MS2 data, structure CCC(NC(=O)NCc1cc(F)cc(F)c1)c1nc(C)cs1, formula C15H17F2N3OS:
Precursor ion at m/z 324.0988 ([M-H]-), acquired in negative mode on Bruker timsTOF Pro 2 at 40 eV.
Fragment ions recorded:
abundant: m/z 93.0140 [C6H2F-]; 98.0067 [C4H4NS-]; 113.0224 [C6H3F2-]
less abundant: m/z 92.0499; 168.0248
